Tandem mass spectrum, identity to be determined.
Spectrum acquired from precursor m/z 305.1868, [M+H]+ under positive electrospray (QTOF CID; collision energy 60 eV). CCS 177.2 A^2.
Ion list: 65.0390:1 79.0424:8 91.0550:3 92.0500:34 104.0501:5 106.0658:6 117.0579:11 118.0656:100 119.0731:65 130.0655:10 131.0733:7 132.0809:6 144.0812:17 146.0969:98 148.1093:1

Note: [M+H]+ assumed; M = 305.1868 - 1.0073 = 304.1795 Da.
My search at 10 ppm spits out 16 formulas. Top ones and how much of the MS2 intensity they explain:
C17H24N2O3 +2.7 ppm, 100%
C15H21FN6 -5.4 ppm, 100%
C11H25N6O2P +6.1 ppm, 37%
C10H21FN8O2 +7.8 ppm, 37%
C12H22F2N6O -9.2 ppm, 36%
Candidates C17H24N2O3 and C15H21FN6 share identical fragment coverage; final call C17H24N2O3 (+2.7 ppm, RDBE 7).
Taking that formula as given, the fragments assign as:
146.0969 C10H12N+, loss of C7H13NO3
144.0812 C10H10N+, loss of C7H15NO3
130.0655 C9H8N+, loss of C8H17NO3
119.0731 C8H9N+, loss of C9H16NO3
118.0656 C8H8N+, loss of C9H17NO3
117.0579 C8H7N+, loss of C9H18NO3
92.0500 C6H6N+, loss of C11H19NO3
We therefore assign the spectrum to CC(C)CC(NC(=O)C1(c2cccnc2)CCCC1)C(=O)O, a compound of formula C17H24N2O3.
